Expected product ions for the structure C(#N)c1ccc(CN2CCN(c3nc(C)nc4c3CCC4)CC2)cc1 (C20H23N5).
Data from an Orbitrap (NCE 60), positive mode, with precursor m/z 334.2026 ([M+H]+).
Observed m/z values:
135.092 43 C8H11N2+
162.102 100 C9H12N3+
163.110 87 C9H13N3+
176.118 79 C10H14N3+
189.113 10 C10H13N4+
190.134 17 C11H16N3+
217.145 14 C12H17N4+
334.203 34 C20H24N5+
